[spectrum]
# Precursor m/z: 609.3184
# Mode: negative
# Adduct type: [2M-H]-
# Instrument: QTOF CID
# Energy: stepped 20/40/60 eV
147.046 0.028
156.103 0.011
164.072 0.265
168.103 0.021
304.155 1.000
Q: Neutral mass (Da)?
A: 305.1627
Q: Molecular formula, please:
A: C17H23NO4
Q: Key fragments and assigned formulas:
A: 304.155 C17H22NO4-; 164.072 C9H10NO2-
Q: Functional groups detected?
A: carboxylic acid; amide; benzene ring
Q: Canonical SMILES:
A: CC1CCC(CCC(=O)NC(Cc2ccccc2)C(=O)O)O1
Q: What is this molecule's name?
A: (2S)-2-[3-(5-methyloxolan-2-yl)propanamido]-3-phenylpropanoic acid
